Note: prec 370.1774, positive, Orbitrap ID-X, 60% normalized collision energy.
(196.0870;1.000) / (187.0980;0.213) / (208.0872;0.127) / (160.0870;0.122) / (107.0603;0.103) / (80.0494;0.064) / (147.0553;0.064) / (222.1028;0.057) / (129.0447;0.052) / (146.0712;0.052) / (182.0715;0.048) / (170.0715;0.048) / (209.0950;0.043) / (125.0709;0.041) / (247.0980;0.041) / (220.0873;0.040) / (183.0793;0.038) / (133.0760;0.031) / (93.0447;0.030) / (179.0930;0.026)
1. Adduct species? [M+H]+
2. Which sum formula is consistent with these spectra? C21H19N7
3. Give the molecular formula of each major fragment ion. 208.0872 C13H10N3+; 196.0870 C12H10N3+; 187.0980 C10H11N4+
4. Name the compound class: Naphthyridines
5. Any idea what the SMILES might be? Cc1ncc(C)n2nc(C3CC3c3nc4c5cccnc5ccn4c3C)nc12
